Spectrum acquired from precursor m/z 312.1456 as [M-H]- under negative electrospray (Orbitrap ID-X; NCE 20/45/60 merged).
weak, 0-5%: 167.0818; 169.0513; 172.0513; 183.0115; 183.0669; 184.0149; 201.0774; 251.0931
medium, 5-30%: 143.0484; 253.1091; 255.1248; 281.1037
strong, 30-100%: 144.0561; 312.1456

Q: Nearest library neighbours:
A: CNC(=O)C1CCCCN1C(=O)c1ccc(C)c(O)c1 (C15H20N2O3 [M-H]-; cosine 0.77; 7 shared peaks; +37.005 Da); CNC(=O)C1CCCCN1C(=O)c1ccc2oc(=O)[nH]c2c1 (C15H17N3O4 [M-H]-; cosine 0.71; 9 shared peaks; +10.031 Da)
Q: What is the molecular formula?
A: C16H19N5O2
Q: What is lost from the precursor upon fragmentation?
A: CH5N (methylamine) to 281.1037
Q: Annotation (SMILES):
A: C1(C(=O)NC)CCCCN1C(=O)c1cccc(-c2ncn[nH]2)c1
